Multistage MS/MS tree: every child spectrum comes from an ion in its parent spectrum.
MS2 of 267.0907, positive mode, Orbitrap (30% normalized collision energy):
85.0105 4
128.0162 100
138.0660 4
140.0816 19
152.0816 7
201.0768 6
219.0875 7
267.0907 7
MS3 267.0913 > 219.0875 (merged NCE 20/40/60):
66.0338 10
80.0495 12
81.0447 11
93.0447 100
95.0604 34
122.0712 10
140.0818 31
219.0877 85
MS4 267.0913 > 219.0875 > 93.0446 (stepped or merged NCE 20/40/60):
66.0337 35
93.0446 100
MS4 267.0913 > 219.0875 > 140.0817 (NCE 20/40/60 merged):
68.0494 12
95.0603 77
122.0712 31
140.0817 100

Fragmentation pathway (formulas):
C11H15N4O2S+ -(CH4S)-> C10H11N4O2+ -(C5H6N2O2)-> C5H5N2+
C11H15N4O2S+ -(CH4S)-> C10H11N4O2+ -(C4HNO)-> C6H10N3O+
What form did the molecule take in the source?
[M+H]+
Chemical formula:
C11H14N4O2S
Structure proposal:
c1(OC)cc(CN(C)c2nccc(CO)n2)sn1
